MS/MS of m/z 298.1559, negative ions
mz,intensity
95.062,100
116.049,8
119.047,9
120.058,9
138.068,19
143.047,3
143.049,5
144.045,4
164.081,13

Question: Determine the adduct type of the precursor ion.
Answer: [M-H]-
Question: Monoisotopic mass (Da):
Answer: 299.1634
Question: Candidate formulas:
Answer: C17H21N3O2 (-0.7 ppm), C14H25ClF3N (+1.4 ppm), C11H27Cl2N5 (-3.9 ppm); 22 CHNOPSFCl formulas within 10 ppm
Question: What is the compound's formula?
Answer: C17H21N3O2
Question: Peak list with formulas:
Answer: 164.081 C8H10N3O-; 143.049 C10H7O-; 138.068 C6H8N3O-; 119.047 C8H7O-; 95.062 C5H7N2-
Question: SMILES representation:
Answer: Cc1[nH]nc(C(=O)N2CCC(CO)(c3ccccc3)C2)c1C
Question: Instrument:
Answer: Bruker timsTOF Pro 2
Question: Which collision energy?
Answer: 60 eV
Question: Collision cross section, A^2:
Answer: 175.7
